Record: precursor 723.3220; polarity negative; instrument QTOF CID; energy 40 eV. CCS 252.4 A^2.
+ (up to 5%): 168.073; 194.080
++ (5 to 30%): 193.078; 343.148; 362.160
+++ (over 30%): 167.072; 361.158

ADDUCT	[2M-H]-
FORMULA	C19H23FN2O4
FRAGMENTS	193.078 C10H10FN2O-; 167.072 C9H11O3-
SMILES	O=C(CC1(C(=O)O)CCCCC1)Nc1cc(N2CCCC2=O)ccc1F
